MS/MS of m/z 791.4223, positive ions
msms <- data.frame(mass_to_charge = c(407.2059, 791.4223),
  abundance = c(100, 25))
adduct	[2M+Na]+
neutral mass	384.2161
formula	C21H28N4O3
fragments	407.2059 C21H28N4NaO3+
instrument	Bruker timsTOF Pro 2
collision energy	20 eV
ccs	266.3
